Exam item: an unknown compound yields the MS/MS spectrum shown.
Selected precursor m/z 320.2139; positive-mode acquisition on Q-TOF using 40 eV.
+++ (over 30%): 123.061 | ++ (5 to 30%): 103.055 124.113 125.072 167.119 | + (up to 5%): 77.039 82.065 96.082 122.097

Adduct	[M+H]+
Formula	C18H26FN3O
Smiles	C=CCN1CCC(NC(=O)N(C)C(C)c2ccccc2F)CC1
